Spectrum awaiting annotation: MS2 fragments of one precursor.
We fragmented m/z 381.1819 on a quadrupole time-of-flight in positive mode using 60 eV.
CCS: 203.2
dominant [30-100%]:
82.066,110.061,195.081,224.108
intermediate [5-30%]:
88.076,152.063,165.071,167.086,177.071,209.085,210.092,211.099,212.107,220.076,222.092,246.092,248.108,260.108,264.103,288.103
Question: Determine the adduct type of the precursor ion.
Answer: [M+H]+
Question: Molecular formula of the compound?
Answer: C22H24N2O4
Question: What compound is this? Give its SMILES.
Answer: COCCN1CC(C(=O)Nc2cccc(-c3ccc4c(c3)CCO4)c2)CC1=O
